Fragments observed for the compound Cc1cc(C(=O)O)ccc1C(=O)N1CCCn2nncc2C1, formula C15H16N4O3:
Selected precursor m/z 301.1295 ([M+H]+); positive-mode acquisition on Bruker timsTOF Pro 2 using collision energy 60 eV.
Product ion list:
Product m/z: 77.0395,79.0555,89.0396,91.0553,107.0501,117.0343,135.0450,163.0400
Int.: 330,163,91,95,999,54,736,268
CCS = 174.3
